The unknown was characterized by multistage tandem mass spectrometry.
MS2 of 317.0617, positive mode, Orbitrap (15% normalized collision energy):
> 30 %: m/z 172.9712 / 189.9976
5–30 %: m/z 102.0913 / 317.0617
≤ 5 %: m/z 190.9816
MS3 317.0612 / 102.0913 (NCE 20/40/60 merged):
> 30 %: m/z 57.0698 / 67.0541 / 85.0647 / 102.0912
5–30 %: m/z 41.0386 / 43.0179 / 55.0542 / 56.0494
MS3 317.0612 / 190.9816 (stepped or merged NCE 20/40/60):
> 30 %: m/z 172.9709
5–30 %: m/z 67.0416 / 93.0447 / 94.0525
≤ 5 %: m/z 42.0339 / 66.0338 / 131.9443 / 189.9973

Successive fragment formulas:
C11H18BrN4O2+, minus C6H6BrN3O gives C5H12NO+
ADDUCT: [M+H]+
FORMULA: C11H17BrN4O2
SMILES: c1(Br)cn(C)nc1CNC(=O)NC1CCCOC1
